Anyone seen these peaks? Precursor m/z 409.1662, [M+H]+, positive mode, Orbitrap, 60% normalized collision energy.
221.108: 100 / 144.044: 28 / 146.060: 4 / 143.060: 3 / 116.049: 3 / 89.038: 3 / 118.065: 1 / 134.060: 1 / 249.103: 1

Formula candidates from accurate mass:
C12H27F3N6O2S2 (+0.1 ppm), C25H20N4O2 (+0.7 ppm), C22H29FO2S2 (-0.9 ppm), C13H28F3N4O3PS (+4.3 ppm); 81 CHNOPSFCl formulas within 5 ppm
Anyone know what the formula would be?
C25H20N4O2
Interpreted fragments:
221.108 C15H13N2+; 146.060 C9H8NO+; 144.044 C9H6NO+
Assigned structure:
CN1C(=O)C(NC(=O)c2cc3ccccc3[nH]2)N=C(c2ccccc2)c2ccccc21
Record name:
Devazepide
